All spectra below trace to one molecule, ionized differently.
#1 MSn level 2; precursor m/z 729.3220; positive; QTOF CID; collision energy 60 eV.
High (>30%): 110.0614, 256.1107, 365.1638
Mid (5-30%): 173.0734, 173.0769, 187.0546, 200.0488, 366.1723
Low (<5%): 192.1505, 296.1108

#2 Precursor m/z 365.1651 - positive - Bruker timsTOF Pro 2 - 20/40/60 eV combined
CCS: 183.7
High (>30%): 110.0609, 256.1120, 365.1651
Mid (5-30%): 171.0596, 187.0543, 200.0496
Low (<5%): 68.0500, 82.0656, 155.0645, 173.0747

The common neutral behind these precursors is 364.1574 from 729.3220 as [2M+H]+; 364.1578 from 365.1651 as [M+H]+.
{"formula": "C17H24N4O3S", "fragments": "from the [M+H]+ precursor, 256.1120 C11H18N3O2S+; 171.0596 C7H11N2OS+; 110.0609 C6H8NO+; 82.0656 C5H8N+; 68.0500 C4H6N+", "smiles": "C1CN(S(=O)(=O)c2cn(CC(C)C)cn2)CC1Oc1ccc(C)nc1"}
